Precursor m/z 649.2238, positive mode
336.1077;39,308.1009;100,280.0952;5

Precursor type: [2M+Na]+
State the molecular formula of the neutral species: C15H15N5O3
Detected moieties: amide, benzene ring, morpholine, furan
Structure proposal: O=C(Cn1nnc(-c2cc3ccccc3o2)n1)N1CCOCC1
Instrument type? Bruker timsTOF Pro 2
CE: 40 eV
CCS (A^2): 241.0
